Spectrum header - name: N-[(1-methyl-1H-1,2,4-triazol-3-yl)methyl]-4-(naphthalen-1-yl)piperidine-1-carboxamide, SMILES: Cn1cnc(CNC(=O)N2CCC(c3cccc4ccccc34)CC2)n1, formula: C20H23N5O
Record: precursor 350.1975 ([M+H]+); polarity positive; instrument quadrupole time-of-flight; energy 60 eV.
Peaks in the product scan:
{"Mz": [84.082, 96.056, 115.055, 127.055, 141.071, 152.063, 153.071, 155.086, 165.071, 167.086, 178.078, 179.086, 180.093, 193.102, 195.069, 222.092],
 "rel_int": [3, 31, 9, 4, 100, 21, 29, 2, 64, 35, 11, 11, 13, 3, 5, 2]}
Collision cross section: 193.4
